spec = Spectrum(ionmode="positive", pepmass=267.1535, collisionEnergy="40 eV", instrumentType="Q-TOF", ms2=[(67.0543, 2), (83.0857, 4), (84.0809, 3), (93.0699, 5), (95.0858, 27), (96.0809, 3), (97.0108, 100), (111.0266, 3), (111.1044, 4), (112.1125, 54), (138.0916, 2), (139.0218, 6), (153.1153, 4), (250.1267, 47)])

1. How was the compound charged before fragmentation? [M+H]+
2. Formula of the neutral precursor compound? C14H22N2OS
3. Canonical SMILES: CC1CCCN(C(=O)CCc2cccs2)C1CN
